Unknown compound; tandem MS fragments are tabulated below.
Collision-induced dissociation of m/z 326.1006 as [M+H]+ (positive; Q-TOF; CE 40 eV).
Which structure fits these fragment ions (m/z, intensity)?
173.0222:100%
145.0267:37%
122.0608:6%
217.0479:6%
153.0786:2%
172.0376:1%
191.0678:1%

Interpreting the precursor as [M+H]+ gives M = 326.1006 - 1.0073, i.e. 325.0933 Da.
Elemental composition C16H14F3NO3 (+2.3 ppm, RDBE 9), picked from 64 formulas within 10 ppm.
Formulas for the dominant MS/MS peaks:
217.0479 C10H8F3O2+, loss of C6H7NO
145.0267 C7H4F3+, loss of C9H11NO3
The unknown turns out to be 2-(furan-2-yl)-4-[3-(trifluoromethyl)benzoyl]morpholine; its formula is C16H14F3NO3 and its SMILES is C1(c2ccco2)CN(C(=O)c2cccc(C(F)(F)F)c2)CCO1.
